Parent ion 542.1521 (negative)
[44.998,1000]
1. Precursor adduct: [M+HCOO]-
2. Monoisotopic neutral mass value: 497.1540
3. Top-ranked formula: C26H28ClN3O3S
4. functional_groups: amide; aniline nitrogen; sulfonamide; benzene ring; piperazine; aryl chloride
5. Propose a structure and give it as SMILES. Cc1ccc(Cl)cc1N1CCN(C(=O)c2ccc(N(Cc3ccccc3)S(C)(=O)=O)cc2)CC1
6. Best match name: N-benzyl-N-(4-{[4-(5-chloro-2-methylphenyl)-1-piperazinyl]carbonyl}phenyl)methanesulfonamide
7. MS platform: Orbitrap ID-X
8. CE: NCE 15
